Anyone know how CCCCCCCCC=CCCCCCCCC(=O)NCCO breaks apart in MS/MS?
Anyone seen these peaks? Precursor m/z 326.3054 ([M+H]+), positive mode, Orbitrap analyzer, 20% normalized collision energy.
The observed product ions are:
62.0597	100	C2H8NO+
44.0493	22	C2H6N+
326.3056	16	C20H40NO2+
309.2794	5	C20H37O2+
